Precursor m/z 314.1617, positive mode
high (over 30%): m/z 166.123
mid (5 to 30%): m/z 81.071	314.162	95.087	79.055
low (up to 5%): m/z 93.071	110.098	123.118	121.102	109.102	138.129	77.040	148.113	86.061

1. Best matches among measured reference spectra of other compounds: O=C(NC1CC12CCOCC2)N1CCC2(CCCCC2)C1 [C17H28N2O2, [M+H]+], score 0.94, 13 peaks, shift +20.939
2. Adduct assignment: [M+H]+
3. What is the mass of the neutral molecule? 313.1539
4. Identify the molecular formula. C16H19N5O2
5. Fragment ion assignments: 166.123 C10H16NO+, 95.087 C7H11+, 81.071 C6H9+, 79.055 C6H7+
6. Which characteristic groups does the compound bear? amide, piperidine
7. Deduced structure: O=C(c1nc(-c2cnccn2)no1)N1CCC(C2CCC2)CC1
8. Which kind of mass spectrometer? Bruker timsTOF Pro 2
9. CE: stepped 20/40/60 eV
10. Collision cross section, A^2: 180.5
